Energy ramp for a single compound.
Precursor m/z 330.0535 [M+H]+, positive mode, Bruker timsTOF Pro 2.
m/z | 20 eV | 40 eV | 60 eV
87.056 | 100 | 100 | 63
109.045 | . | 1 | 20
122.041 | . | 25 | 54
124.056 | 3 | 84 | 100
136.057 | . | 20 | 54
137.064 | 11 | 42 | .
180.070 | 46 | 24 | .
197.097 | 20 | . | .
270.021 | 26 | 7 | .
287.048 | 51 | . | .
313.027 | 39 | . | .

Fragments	313.027 C10H9F4N2O3S+, 287.048 C9H11F4N2O2S+, 270.021 C9H8F4NO2S+, 197.097 C9H12FN3O+, 137.064 C8H8FN+, 122.041 C7H5FN+, 87.056 C3H7N2O+
Formula	C10H11F4N3O3S
Smiles	NC(=O)NCCNc1ccc(F)cc1S(=O)(=O)C(F)(F)F
